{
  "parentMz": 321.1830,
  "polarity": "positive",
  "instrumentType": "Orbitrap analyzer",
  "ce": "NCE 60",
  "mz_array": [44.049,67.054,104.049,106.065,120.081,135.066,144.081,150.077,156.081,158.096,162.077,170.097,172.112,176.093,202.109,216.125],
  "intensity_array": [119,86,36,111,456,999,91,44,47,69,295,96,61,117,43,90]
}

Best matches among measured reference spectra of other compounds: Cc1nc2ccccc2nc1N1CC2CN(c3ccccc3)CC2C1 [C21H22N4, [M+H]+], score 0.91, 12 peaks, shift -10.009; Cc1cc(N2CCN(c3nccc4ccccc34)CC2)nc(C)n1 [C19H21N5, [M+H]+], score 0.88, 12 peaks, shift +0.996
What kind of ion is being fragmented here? [M+H]+
Which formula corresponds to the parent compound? C18H20N6
Formula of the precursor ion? C18H21N6+
The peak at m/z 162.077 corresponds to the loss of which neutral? C11H13N
Best-matching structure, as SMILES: Cn1ncc2c(N3CC4CN(c5ccccc5)CC4C3)ncnc21
